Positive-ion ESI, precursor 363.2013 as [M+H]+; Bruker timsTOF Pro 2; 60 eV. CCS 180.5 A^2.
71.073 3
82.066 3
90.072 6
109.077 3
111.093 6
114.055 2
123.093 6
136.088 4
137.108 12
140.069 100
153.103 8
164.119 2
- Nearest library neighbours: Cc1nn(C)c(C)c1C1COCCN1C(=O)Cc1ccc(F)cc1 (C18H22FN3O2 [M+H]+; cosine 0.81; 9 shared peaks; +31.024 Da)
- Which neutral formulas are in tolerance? C19H27FN4S (-0.1 ppm), C16H25F3N4O2 (+2.9 ppm), C11H26ClF3N8 (+5.3 ppm), C21H30O3S (+6.8 ppm), C16H31N2O5P (-8.4 ppm); 45 CHNOPSFCl formulas within 10 ppm
- What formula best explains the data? C16H25F3N4O2
- formula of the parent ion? C16H26F3N4O2+
- Exercise: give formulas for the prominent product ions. 140.069 C5H9F3N+; 111.093 C6H11N2+; 82.066 C5H8N+; 71.073 C4H9N+
- Unsaturation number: 5
- Predicted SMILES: Cc1nn(C)c(C)c1C1COCCN1C(=O)C(C)N(C)CC(F)(F)F
